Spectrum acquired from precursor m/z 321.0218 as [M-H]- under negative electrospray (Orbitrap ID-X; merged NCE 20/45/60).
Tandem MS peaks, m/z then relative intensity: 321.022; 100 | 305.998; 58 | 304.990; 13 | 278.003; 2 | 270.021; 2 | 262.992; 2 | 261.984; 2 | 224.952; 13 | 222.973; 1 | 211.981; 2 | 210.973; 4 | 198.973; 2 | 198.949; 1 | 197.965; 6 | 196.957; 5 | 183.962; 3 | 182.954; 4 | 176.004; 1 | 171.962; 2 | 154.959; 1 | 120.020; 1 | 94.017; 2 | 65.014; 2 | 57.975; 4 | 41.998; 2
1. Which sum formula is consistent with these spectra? C13H11ClN4O2S
2. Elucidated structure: COc1ccc(Cl)c2sc(NC(=O)c3ccnn3C)nc12
